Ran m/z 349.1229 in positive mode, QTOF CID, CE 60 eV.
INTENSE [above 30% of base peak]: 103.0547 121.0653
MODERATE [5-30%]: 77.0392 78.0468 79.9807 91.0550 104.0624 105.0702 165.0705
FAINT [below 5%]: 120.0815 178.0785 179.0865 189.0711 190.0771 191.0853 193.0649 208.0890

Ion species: [M+H]+
Calculate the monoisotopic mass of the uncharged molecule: 348.1144
Report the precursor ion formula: C17H21N2O4S+
What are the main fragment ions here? 121.0653 C8H9O+; 105.0702 C8H9+; 104.0624 C8H8+; 103.0547 C8H7+; 91.0550 C7H7+; 79.9807 H2NO2S+; 78.0468 C6H6+; 77.0392 C6H5+
Give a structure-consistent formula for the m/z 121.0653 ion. C8H9O+
Loss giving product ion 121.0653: C9H12N2O3S
Do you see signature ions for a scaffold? 121.0653 = methoxybenzyl, 91.0550 = benzyl/tropylium, 77.0392 = phenyl
Anyone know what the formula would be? C17H20N2O4S
Unsaturation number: 9
Groups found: amide, methoxy, sulfonamide, benzene ring
SMILES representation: COc1ccc(CC(=O)NC(C)c2cccc(S(N)(=O)=O)c2)cc1
So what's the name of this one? 2-(4-methoxyphenyl)-N-[1-(3-sulfamoylphenyl)ethyl]acetamide
